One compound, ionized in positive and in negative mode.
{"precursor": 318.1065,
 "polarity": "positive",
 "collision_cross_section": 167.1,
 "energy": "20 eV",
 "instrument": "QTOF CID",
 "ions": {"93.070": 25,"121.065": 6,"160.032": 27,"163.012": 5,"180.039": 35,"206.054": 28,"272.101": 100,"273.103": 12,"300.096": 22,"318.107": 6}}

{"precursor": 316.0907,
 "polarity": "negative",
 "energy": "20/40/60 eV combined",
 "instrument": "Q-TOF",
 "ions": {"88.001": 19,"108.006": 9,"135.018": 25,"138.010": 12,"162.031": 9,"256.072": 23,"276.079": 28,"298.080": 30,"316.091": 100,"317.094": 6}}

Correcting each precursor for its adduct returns 317.0992 from 318.1065 as [M+H]+; 317.0980 from 316.0907 as [M-H]-.
formula: C13H14F3N3O3
fragments: from the [M+H]+ precursor, 272.101 C12H13F3N3O+; 206.054 C7H7F3N3O+; 180.039 C5H5F3N3O+; 160.032 C5H4F2N3O+; 93.070 C7H9+
smiles: O=C(NC1CC2CC(C(=O)O)CC21)c1[nH]ncc1C(F)(F)F
